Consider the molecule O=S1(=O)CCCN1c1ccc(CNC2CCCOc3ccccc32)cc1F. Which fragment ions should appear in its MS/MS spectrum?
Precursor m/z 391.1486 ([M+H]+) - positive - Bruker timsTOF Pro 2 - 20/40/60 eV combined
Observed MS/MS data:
{(91.0552,22%) (107.0501,10%) (119.0864,9%) (132.0578,6%) (136.0566,4%) (147.0816,100%) (164.0878,3%) (228.0499,32%)}
CCS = 193.9
